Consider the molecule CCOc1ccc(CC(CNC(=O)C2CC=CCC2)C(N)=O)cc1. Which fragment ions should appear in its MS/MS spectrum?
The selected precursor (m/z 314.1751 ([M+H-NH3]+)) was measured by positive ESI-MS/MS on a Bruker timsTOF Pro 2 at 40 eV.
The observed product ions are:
MZ	I
79.0543	15
81.0700	47
105.0702	31
107.0494	100
133.0651	82
135.0809	75
161.0598	30
189.0917	61
CCS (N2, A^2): 175.2
